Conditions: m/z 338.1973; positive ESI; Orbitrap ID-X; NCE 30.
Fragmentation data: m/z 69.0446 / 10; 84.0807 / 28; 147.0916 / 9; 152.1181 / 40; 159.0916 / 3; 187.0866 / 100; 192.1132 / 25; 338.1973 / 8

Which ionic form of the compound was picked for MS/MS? [M+H]+
What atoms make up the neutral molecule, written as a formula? C19H23N5O
Diagnostic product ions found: 84.0807 = tetrahydropyridinium (piperidine type)
Groups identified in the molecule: amide; benzene ring; piperidine; imidazole
Deduced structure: CCc1nc2ccccc2n1CC(=O)N1CCCCC1c1ncc[nH]1
